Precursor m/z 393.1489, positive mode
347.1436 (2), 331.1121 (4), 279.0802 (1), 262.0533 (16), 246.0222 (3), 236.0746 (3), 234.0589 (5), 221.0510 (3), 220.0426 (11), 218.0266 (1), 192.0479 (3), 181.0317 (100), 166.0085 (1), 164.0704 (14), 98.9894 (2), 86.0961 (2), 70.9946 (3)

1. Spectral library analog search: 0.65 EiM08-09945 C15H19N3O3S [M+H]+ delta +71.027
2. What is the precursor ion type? [M+H]+
3. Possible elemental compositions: C12H21F5N6OS (-0.4 ppm), C19H24N2O5S (+2.6 ppm), C20H17FN6O2 (+4.9 ppm), C17H18F6N4 (-5.0 ppm); 76 CHNOPSFCl formulas within 5 ppm
4. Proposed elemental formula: C19H24N2O5S
5. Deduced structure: COc1ccc(-c2nc(C)c(C(=O)NC(CC(C)C)C(=O)O)s2)cc1OC
6. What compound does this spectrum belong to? EiM08-12818
7. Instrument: Orbitrap ID-X
8. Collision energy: NCE 60%
